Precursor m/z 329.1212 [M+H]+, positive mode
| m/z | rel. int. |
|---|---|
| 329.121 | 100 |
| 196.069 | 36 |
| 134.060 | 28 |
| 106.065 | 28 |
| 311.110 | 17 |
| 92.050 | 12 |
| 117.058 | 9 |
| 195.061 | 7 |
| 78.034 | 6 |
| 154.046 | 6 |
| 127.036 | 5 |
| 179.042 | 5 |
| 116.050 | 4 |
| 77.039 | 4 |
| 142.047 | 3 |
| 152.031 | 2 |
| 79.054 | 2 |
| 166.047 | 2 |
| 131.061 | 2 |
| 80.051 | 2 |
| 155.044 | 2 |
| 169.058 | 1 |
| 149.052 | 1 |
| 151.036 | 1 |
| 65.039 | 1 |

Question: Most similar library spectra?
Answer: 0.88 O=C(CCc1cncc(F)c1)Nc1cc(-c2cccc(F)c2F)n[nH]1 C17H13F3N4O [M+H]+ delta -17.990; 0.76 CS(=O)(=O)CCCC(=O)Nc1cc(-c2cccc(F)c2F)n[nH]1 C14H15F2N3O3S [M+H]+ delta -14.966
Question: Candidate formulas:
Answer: C17H14F2N4O (+1.1 ppm), C11H24N2O5S2 (+3.8 ppm), C17H19F3OS (+9.3 ppm); 64 CHNOPSFCl formulas within 10 ppm
Question: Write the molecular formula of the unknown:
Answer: C17H14F2N4O
Question: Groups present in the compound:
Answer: amide; benzene ring; pyridine; pyrazole; aryl fluoride
Question: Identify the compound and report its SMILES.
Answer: c1(CCC(=O)Nc2cc(-c3cccc(F)c3F)n[nH]2)cccnc1
Question: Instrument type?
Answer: Bruker timsTOF Pro 2
Question: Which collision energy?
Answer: 20/40/60 eV combined
Question: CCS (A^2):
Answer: 183.8
